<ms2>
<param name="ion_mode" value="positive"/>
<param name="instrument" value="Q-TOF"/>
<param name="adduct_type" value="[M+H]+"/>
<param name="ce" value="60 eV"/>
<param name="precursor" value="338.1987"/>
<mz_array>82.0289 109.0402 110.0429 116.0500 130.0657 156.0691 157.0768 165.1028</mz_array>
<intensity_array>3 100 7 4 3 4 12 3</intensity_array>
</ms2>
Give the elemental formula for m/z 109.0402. C5H5N2O+. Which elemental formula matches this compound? C19H23N5O. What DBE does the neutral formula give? 11. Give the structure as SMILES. c1c[nH]c(-c2ccccc2CNC(=O)c2cnn(CC(C)C)c2C)n1.
